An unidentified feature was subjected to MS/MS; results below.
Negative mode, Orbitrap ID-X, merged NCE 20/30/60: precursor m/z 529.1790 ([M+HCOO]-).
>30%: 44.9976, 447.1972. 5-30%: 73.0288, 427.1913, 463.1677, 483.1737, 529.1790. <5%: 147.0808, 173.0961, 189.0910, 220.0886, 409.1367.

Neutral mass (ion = [M+HCOO]-): 529.1790 - 44.9982 = 484.1808 Da.
How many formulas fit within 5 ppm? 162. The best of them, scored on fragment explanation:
C23H29N6O2PS -0.5 ppm, 100%
C24H29ClN6OS -0.8 ppm, 100%
C25H32F3O2PS -1.0 ppm, 100%
C24H35Cl2N2O2P -1.1 ppm, 100%
C25H31ClF2O5 -4.2 ppm, 100%
Fragment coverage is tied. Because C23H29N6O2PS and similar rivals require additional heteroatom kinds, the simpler C25H31ClF2O5 is chosen (-4.2 ppm; RDBE 9).
Sub-formulas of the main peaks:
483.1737 C25H30ClF2O5-, loss of formic acid from the adduct (CH2O2)
463.1677 C25H29ClFO5-, loss of CH3FO2
447.1972 C25H29F2O5-, loss of CH3ClO2
427.1913 C25H28FO5-, loss of CH4ClFO2
189.0910 C12H13O2-, loss of C14H19ClF2O5
73.0288 C3H5O2-, loss of C23H27ClF2O5
44.9976 CHO2-, loss of C25H31ClF2O5
Fragment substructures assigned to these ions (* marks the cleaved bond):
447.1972 *CC(=O)C1(OC(=O)CC)C(C)CC2C3CC(F)C4=CC(=O)C=CC4(C)C3(F)C(O)CC21C
73.0288 *OC(=O)CC
Name: Halobetasol propionate; Formula: C25H31ClF2O5; SMILES: CCC(=O)OC1(C(=O)CCl)C(C)CC2C3CC(F)C4=CC(=O)C=CC4(C)C3(F)C(O)CC21C
No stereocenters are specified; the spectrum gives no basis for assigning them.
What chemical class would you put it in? Steroids and steroid derivatives / Pregnane steroids
